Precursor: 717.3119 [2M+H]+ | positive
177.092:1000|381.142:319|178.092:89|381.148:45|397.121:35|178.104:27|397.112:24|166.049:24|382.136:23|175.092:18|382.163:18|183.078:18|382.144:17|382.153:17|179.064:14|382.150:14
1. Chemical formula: C19H22N2O5
2. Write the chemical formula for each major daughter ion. 177.092 C11H13O2+
3. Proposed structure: CC(NC(=O)c1ccoc1)C(=O)NC(C)c1ccc2c(c1)OCCCO2
4. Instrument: Bruker timsTOF Pro 2
5. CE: 40 eV
6. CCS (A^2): 262.2
